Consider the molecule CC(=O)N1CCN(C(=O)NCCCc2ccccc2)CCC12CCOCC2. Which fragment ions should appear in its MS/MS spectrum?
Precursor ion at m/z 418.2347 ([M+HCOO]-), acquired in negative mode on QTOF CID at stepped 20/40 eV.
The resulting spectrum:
TALL: 211.146 372.231
MEDIUM: 294.152 373.213
SHORT: 282.058 339.246
CCS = 201.9
